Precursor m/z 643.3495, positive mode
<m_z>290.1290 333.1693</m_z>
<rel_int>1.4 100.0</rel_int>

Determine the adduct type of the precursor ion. [2M+Na]+
What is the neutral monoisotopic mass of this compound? 310.1794
What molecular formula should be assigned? C18H22N4O
Which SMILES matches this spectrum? CN1CC2(CCN(C(=O)c3ccccc3Cn3cccn3)C2)C1
Instrument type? Bruker timsTOF Pro 2
CE: 20/40/60 eV combined
CCS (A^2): 254.7
